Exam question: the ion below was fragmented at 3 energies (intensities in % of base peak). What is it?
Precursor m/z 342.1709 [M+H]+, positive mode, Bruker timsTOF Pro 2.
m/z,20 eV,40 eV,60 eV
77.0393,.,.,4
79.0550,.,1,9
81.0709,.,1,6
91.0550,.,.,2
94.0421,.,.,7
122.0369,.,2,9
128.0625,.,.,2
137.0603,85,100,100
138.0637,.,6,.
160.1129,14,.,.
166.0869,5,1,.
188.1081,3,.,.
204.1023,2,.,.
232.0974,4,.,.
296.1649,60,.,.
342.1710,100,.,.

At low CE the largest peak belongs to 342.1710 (C20H24NO4+); by high CE, 137.0603 (C8H9O2+) is largest.
Assign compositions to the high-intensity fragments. 296.1649 C19H22NO2+, 160.1129 C11H14N+, 137.0603 C8H9O2+. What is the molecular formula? C20H23NO4. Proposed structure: CCc1cc(C)c(C(=O)N2CCC(C(=O)O)(c3ccccc3)CC2)o1.
